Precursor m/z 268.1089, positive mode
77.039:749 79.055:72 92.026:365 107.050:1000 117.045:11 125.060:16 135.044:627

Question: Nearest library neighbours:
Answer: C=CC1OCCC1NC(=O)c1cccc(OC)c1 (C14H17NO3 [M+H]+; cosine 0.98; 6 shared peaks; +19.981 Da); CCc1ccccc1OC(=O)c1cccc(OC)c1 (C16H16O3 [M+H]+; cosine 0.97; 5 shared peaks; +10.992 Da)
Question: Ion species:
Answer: [M+H]+
Question: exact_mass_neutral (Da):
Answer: 267.1008
Question: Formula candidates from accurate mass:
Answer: C12H14FN3O3 (-1.1 ppm), C7H15ClFN7O (+2.1 ppm), C15H13N3O2 (+3.2 ppm); 19 CHNOPSFCl formulas within 10 ppm
Question: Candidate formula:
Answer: C15H13N3O2
Question: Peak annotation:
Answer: 107.050 C7H7O+, 79.055 C6H7+, 77.039 C6H5+
Question: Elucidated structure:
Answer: COc1cccc(-c2nc(-c3ncccc3C)no2)c1
Question: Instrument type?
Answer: Bruker timsTOF Pro 2
Question: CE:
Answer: 40 eV
Question: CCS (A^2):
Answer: 162.3
